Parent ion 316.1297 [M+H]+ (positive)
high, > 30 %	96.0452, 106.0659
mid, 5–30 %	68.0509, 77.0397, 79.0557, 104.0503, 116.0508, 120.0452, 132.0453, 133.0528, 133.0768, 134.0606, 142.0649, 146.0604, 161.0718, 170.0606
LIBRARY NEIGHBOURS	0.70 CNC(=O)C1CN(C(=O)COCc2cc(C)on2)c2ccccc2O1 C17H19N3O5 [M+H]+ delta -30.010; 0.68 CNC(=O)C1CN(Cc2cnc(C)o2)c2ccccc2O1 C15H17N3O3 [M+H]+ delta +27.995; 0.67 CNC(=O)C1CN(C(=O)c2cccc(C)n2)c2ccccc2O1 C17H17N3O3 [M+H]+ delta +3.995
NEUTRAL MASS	315.1219
CANDIDATE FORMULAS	C9H23ClN5O3P (-0.9 ppm), C16H17N3O4 (+1.6 ppm), C17H13N7 (-2.6 ppm), C8H22ClN7O2S (-6.3 ppm), C15H20F2NO2P (+7.8 ppm); 43 CHNOPSFCl formulas within 10 ppm
FORMULA	C16H17N3O4
SMILES	CNC(=O)C1CN(C(=O)c2oc(C)nc2C)c2ccccc2O1
INSTRUMENT	Bruker timsTOF Pro 2
COLLISION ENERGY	60 eV
CCS	172.3
